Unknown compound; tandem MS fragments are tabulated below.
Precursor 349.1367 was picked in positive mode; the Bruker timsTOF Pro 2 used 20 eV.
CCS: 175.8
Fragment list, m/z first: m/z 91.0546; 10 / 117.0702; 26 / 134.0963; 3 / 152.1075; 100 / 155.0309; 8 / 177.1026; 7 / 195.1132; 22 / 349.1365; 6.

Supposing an [M+H]+ ion, M works out to 349.1367 - 1.0073 = 348.1294 Da.
Candidates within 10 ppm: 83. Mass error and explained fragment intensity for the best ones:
C13H16N8O4 -0.1 ppm, 100%
C15H19F3N2O4 -0.8 ppm, 100%
C13H24N4O3S2 +1.3 ppm, 100%
C18H18F2N2O3 +2.5 ppm, 100%
C12H20N4O8 +3.8 ppm, 100%
Fragment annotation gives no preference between C18H18F2N2O3 and C13H16N8O4; C18H18F2N2O3 is the formula (+2.5 ppm, RDBE 10).
Given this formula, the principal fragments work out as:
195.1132 C10H15N2O2+, loss of C8H4F2O
177.1026 C10H13N2O+, loss of C8H6F2O2
155.0309 C8H5F2O+, loss of C10H14N2O2
152.1075 C9H14NO+, loss of C9H5F2NO2
134.0963 C9H12N+, loss of C9H7F2NO3
117.0702 C9H9+, loss of C9H10F2N2O3
91.0546 C7H7+, loss of C11H12F2N2O3; benzyl/tropylium
Structural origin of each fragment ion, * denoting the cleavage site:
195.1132 *NC(=O)NC(CO)Cc1ccccc1
177.1026 *CC(Cc1ccccc1)NC(=O)N*
155.0309 *C1COc2cc(F)cc(F)c21
152.1075 *NC(CO)Cc1ccccc1
The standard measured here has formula C18H18F2N2O3 and structure O=C(NC(CO)Cc1ccccc1)NC1COc2cc(F)cc(F)c21.
